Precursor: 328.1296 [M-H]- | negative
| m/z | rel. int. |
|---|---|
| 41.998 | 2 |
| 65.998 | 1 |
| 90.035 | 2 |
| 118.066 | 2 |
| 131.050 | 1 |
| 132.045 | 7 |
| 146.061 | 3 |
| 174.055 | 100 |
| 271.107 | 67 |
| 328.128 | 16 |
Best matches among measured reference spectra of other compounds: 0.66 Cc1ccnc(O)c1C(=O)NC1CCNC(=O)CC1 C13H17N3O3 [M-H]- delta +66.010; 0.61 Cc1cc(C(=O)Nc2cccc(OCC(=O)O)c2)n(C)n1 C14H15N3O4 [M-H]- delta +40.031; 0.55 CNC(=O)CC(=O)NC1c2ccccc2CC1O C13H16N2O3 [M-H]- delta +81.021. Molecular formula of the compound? C17H19N3O4. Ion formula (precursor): C17H18N3O4-. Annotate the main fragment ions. 271.107 C15H15N2O3-, 174.055 C10H8NO2-, 132.045 C8H6NO-. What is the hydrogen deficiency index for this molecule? 10. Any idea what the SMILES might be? Cc1cc(=O)oc2cc(NC(=O)C3CCCN3C(=O)CN)ccc12. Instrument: Orbitrap ID-X, MSn scans merged into one pseudo-MS2. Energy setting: merged NCE 20/30/40/60.
